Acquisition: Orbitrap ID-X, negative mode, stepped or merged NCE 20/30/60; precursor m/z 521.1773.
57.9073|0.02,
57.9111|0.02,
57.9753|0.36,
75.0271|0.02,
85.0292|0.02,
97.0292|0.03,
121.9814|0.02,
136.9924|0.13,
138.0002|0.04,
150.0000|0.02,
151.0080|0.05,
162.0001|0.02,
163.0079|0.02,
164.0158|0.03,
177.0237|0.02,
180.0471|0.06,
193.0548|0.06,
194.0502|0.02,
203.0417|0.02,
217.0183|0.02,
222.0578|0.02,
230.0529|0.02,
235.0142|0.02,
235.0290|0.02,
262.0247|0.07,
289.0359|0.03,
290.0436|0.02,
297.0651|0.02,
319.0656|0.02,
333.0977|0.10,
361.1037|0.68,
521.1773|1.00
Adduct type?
[M-H]-
Possible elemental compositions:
C26H27FN6O3S (-0.7 ppm), C22H33Cl2F5N2O2 (+1.2 ppm), C23H28F2N6O4S (-2.9 ppm); 215 CHNOPSFCl formulas within 5 ppm
Anyone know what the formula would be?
C23H28F2N6O4S
Class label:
Organoheterocyclic compounds > Triazolopyrimidines
Does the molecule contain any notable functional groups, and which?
alcohol, thioether, benzene ring, pyrimidine, aryl fluoride
Annotated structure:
c1(F)cc(C2CC2Nc2nc(SCCC)nc3c2nnn3C2CC(OCCO)C(O)C2O)ccc1F
Which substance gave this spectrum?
Ticagrelor
